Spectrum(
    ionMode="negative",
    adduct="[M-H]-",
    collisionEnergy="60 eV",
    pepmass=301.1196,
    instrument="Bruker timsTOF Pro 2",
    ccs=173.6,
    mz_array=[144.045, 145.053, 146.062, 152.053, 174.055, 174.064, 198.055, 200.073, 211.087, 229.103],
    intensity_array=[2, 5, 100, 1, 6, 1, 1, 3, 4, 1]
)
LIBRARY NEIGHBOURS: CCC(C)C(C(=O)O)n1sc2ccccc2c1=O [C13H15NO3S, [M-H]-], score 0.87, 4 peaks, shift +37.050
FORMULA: C16H18N2O4
SMILES: C1Cc2cc(C(=O)N(CCC(=O)O)C3CC3)ccc2NC1=O
